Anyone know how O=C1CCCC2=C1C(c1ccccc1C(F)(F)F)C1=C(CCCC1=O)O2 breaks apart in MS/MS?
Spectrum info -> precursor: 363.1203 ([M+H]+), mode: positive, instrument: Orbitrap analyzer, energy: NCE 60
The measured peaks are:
m/z (Th)	281.0975	55.0176	249.0910	268.0898	343.1138	183.0602	89.0393	225.0708	269.0970	323.1077	212.0633	197.0762	211.0552	261.0913	219.0801	179.0850
RA	1.000	0.583	0.372	0.171	0.122	0.100	0.089	0.085	0.072	0.070	0.057	0.055	0.055	0.050	0.048	0.045
